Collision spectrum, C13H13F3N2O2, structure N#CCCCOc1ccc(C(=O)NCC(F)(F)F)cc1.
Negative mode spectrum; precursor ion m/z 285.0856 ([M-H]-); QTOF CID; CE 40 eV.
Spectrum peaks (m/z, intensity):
MZ           I
-------------------------
68.9963      9
92.0273      27
103.9952     17
118.0303     100
120.0221     11
130.0302     42
158.0246     37
178.0315     28
